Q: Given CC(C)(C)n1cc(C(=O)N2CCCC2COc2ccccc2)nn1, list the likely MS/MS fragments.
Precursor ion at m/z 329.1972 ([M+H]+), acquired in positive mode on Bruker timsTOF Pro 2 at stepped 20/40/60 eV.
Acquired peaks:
70.029 149 C3H4NO+
82.065 201 C5H8N+
84.081 999 C5H10N+
96.019 200 C3H2N3O+
131.050 120 C9H7O+
133.066 88 C9H9O+
162.055 97 C9H8NO2+
176.108 900 C11H14NO+
179.094 392 C8H11N4O+
245.129 103
273.135 958 C14H17N4O2+
329.197 348 C18H25N4O2+
